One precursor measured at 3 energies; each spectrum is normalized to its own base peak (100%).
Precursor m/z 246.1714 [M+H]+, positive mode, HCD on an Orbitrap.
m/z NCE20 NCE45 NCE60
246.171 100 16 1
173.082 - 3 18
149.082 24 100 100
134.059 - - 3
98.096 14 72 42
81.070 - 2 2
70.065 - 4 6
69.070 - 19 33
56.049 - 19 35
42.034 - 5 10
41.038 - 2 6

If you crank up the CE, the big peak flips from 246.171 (C13H20N5+) to 149.082 (C7H9N4+).
{"fragments": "173.082 C9H9N4+; 149.082 C7H9N4+; 98.096 C6H12N+; 69.070 C5H9+; 56.049 C3H6N+; 42.034 C2H4N+", "formula": "C13H19N5", "smiles": "CC1CCNCC1N(C)c1ncnc2[nH]ccc12"}
